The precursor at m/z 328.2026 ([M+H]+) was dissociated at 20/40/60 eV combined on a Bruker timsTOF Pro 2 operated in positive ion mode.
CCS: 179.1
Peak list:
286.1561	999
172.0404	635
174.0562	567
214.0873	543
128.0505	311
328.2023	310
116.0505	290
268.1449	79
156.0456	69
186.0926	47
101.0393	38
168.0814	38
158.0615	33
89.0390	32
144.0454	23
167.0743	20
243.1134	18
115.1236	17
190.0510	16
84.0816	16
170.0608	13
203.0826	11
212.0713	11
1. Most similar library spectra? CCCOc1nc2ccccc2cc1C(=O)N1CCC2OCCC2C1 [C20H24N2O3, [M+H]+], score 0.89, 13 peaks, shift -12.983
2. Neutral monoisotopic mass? 327.1947
3. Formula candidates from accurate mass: C16H26FN3O3 (-1.5 ppm), C19H25N3O2 (+2.0 ppm), C13H27F2N3O4 (-5.0 ppm); 27 CHNOPSFCl formulas within 10 ppm
4. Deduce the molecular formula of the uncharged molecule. C19H25N3O2
5. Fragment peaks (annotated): 286.1561 C16H20N3O2+; 214.0873 C13H12NO2+; 174.0562 C10H8NO2+; 172.0404 C10H6NO2+; 128.0505 C9H6N+
6. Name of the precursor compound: methyl({[1-(2-propoxyquinoline-3-carbonyl)pyrrolidin-3-yl]methyl})amine
7. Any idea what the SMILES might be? CCCOc1nc2ccccc2cc1C(=O)N1CCC(CNC)C1
